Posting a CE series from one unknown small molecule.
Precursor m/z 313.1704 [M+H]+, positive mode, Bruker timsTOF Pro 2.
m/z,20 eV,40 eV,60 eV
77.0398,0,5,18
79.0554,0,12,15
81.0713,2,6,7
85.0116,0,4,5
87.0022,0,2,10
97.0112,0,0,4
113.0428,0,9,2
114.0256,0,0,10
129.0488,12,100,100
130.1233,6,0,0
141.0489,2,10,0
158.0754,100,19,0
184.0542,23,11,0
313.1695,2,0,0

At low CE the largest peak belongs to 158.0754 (C6H12N3S+); by high CE, 129.0488 (C5H9N2S+) is largest.
FRAGMENTS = 184.0542 C7H10N3OS+, 158.0754 C6H12N3S+, 129.0488 C5H9N2S+, 114.0256 C4H6N2S+, 79.0554 C6H7+, 77.0398 C6H5+
FORMULA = C14H24N4O2S
SMILES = COCC1(CNC(=O)NCc2nnc(C(C)C)s2)CCC1
